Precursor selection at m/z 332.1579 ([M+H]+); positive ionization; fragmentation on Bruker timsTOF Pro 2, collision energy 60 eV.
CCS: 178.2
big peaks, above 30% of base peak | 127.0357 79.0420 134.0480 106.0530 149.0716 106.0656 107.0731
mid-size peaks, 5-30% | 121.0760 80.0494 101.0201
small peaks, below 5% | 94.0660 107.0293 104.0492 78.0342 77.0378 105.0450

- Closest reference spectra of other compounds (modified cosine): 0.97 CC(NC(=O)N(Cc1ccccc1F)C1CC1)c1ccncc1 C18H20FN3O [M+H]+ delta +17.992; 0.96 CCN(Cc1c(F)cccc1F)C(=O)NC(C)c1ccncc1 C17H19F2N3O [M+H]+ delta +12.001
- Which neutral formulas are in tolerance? C18H19F2N3O (+3.0 ppm), C12H21N5O6 (+4.3 ppm), C17H21N3O4 (-7.8 ppm), C11H25NO10 (+8.4 ppm), C12H24ClF2N3O3 (+9.7 ppm); 41 CHNOPSFCl formulas within 10 ppm
- Top-ranked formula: C18H19F2N3O
- Present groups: urea; benzene ring; pyridine; aryl fluoride
- Inferred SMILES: CC(NC(=O)N(Cc1ccc(F)cc1F)C1CC1)c1ccncc1
- What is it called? 3-cyclopropyl-3-[(2,4-difluorophenyl)methyl]-1-[1-(pyridin-4-yl)ethyl]urea
